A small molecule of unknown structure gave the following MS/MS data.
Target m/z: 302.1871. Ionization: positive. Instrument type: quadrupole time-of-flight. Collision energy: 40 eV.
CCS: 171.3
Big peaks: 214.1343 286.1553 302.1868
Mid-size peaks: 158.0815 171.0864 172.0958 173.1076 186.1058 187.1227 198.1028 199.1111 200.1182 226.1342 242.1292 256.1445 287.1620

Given [M+H]+, one obtains M = 302.1871 - 1.0073 = 301.1798 Da.
Candidate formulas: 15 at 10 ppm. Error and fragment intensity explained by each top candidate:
C8H25FN7O2P +2.3 ppm, 77%
C17H23N3O2 +2.6 ppm, 80%
C12H23F4N3O +7.0 ppm, 44%
C10H20FN9O +7.8 ppm, 77%
C17H23N3O2 (+2.6 ppm, RDBE 8) gives the best fit to the product ions.
Taking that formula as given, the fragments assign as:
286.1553 C16H20N3O2+, loss of CH4
214.1343 C13H16N3+, loss of C4H8O2
200.1182 C12H14N3+, loss of C5H10O2
198.1028 C12H12N3+, loss of C5H12O2
173.1076 C11H13N2+, loss of C6H11NO2
Possible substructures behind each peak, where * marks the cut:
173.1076 *c1ncnc2ccc(C(C)C)cc12
Candidate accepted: COCC1CN(c2ncnc3ccc(C(C)C)cc23)CCO1, C17H23N3O2.
